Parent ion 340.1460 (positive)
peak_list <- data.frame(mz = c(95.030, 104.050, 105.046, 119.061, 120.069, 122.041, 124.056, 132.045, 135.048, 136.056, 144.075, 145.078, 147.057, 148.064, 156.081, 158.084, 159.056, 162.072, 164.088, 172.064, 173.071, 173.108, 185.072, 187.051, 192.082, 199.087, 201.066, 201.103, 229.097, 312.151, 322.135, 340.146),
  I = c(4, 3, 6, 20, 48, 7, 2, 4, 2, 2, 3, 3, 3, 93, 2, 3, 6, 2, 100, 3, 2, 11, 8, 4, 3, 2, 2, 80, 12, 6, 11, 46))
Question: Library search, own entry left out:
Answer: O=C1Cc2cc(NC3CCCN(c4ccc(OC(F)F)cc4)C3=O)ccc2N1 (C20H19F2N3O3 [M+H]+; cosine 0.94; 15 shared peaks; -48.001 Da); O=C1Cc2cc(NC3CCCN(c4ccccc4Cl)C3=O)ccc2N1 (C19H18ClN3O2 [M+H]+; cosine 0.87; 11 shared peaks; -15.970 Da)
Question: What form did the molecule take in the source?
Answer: [M+H]+
Question: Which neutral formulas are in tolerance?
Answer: C10H21N5O8 (-0.9 ppm), C19H18FN3O2 (+1.2 ppm), C13H24Cl2FN5 (-1.6 ppm), C14H19ClFN7 (+3.8 ppm); 48 CHNOPSFCl formulas within 10 ppm
Question: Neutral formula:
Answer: C19H18FN3O2
Question: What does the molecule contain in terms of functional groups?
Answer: lactam, aniline nitrogen, benzene ring, aryl fluoride
Question: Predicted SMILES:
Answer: Fc1cccc(N2CCCC(Nc3ccc4c(c3)CC(=O)N4)C2=O)c1
Question: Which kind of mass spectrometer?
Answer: Bruker timsTOF Pro 2
Question: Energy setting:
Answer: stepped 20/40/60 eV
Question: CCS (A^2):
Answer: 187.8
